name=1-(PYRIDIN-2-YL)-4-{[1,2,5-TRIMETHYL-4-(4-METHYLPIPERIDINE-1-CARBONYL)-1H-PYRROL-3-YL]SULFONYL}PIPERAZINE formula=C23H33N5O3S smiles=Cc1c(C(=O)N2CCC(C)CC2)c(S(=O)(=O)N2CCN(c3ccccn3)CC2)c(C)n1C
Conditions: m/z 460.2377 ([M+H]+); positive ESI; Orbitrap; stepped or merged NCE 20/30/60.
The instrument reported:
+++ (above 30% of base peak): 119.060	161.095	267.126	460.237. ++ (5-30%): 126.091	160.087	168.048	343.123.
